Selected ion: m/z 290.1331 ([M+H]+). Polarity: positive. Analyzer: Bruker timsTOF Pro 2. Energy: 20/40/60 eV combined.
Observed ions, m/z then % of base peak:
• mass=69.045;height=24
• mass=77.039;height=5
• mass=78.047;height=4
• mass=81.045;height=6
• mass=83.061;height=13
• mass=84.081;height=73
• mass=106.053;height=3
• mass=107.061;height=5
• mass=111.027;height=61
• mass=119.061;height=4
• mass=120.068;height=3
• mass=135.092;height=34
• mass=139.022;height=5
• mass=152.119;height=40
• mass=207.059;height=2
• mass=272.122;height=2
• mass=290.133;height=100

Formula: C15H19N3OS
Smiles: Cc1ccc(CC(=O)N2CCCCC2c2ncc[nH]2)s1
